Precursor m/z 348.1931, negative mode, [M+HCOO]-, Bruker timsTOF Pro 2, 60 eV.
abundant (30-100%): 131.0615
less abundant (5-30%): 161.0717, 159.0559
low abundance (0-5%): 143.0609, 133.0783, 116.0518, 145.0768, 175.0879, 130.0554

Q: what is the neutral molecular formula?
C17H25N3O2
What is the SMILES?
CC(=O)Nc1ccc(C)cc1NCC(=O)N1CCC(C)CC1
